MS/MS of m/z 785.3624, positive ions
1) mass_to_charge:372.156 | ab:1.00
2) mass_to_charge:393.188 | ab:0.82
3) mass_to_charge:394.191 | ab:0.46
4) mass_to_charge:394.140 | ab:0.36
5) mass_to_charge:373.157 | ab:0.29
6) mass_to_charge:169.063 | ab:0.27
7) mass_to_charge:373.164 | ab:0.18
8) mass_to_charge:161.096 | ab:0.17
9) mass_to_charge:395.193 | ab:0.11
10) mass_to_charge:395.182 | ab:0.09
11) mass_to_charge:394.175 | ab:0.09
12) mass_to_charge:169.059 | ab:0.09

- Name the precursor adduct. [2M+H]+
- Which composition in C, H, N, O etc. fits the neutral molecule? C20H28N2O4S
- Calculate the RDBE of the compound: 8
- Putative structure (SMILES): O=C(NC1CCOC1C1CC1)c1ccc(S(=O)(=O)N2CCCCCC2)cc1
- Instrument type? Bruker timsTOF Pro 2
- Energy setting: 20 eV
- Collision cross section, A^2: 277.4
